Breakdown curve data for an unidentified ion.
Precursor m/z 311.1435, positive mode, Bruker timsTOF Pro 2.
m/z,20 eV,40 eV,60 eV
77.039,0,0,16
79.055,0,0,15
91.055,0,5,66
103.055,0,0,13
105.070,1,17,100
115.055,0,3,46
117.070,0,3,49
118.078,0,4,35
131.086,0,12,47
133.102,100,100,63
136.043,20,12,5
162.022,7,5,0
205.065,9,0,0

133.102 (C10H13+) dominates at low energy and 105.070 (C8H9+) at high energy.
adduct	[M+H]+
fragments	136.043 C4H10NO2S+, 133.102 C10H13+, 131.086 C10H11+, 118.078 C9H10+, 117.070 C9H9+, 115.055 C9H7+, 105.070 C8H9+, 103.055 C8H7+
formula	C15H22N2O3S
smiles	c1(C)ccc(C)c(C(C)NC(=O)N2CCS(=O)(=O)CC2)c1
